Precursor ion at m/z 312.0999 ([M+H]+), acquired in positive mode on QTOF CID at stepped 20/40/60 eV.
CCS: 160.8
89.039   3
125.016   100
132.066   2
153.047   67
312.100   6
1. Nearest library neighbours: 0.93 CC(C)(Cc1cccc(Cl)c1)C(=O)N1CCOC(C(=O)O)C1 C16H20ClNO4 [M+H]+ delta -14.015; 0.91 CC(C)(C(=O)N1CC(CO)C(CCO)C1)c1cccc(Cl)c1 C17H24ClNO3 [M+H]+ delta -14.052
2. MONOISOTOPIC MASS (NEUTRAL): 311.0924
3. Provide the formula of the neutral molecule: C15H18ClNO4
4. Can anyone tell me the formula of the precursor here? C15H19ClNO4+
5. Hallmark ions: 125.016 = chlorobenzyl
6. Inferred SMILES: O1CCN(C(=O)C(C)(C)c2ccccc2Cl)CC1C(=O)O
